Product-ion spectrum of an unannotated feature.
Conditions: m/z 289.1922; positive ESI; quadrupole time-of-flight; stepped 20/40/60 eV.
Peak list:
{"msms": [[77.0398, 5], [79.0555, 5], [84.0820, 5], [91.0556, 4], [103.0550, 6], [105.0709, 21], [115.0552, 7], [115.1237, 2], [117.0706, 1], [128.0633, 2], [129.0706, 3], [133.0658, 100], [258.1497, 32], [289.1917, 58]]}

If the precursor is [M+H]+, then M = 289.1922 - 1.0073 = 288.1849 Da.
Searched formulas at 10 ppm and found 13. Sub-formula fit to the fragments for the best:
C10H24N8S +1.6 ppm, 38%
C17H24N2O2 +4.0 ppm, 100%
C7H22F2N8O2 +5.4 ppm, 37%
C12H25ClN6 +6.9 ppm, 75%
C10H21FN8O +9.3 ppm, 39%
Final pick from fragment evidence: C17H24N2O2, at +4.0 ppm, RDBE 7.
MS2 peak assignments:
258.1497 C16H20NO2+, loss of methylamine (CH5N)
133.0658 C9H9O+, loss of C8H16N2O
115.0552 C9H7+, loss of C8H18N2O2
105.0709 C8H9+, loss of C9H16N2O2
103.0550 C8H7+, loss of C9H18N2O2
Fragment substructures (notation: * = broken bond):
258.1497 *CC1CCCN1C(=O)CC1OCCc2ccccc21
133.0658 *C1OCCc2ccccc21
105.0709 *CCc1ccccc1*
103.0550 *CCc1ccccc1*
The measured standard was 2-(3,4-dihydro-1H-2-benzopyran-1-yl)-1-{2-[(methylamino)methyl]pyrrolidin-1-yl}ethan-1-one (C17H24N2O2), SMILES CNCC1CCCN1C(=O)CC1OCCc2ccccc21.
